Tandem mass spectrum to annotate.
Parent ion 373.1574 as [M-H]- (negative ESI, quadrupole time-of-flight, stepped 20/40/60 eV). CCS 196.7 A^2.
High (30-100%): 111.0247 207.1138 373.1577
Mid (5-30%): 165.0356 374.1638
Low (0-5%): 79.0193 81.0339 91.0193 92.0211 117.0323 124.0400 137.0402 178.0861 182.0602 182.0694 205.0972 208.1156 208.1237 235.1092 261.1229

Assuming [M-H]-, subtracting the adduct gives 373.1574 + 1.0073 = 374.1647 Da for the neutral.
Entry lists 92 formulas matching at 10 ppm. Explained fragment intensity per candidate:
C20H23FN2O4 +1.3 ppm, 95%
C16H22N8OS +2.5 ppm, 95%
C14H24FN6O3P +4.1 ppm, 95%
C23H22N2O3 +4.4 ppm, 95%
C20H26N2O3S -4.6 ppm, 95%
Fragment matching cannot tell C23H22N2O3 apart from C20H23FN2O4; the correct formula is C20H23FN2O4 (+1.3 ppm, RDBE 10).
Candidate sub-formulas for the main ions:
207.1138 C11H15N2O2-, loss of C9H7FO2
165.0356 C9H6FO2-, loss of C11H16N2O2
124.0400 C6H6NO2-, loss of C14H16FNO2
111.0247 C6H4FO-, loss of C14H18N2O3
91.0193 C6H3O-, loss of C14H19FN2O3
81.0339 C5H5O-, loss of C15H17FN2O3
Possible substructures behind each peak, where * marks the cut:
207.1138 *N1CCC(NC(=O)c2ccoc2C)CC1
165.0356 *C(=O)C(C)Oc1cccc(F)c1
124.0400 *NC(=O)c1ccoc1C
111.0247 *Oc1cccc(F)c1
Result: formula C20H23FN2O4, SMILES Cc1occc1C(=O)NC1CCN(C(=O)C(C)Oc2cccc(F)c2)CC1
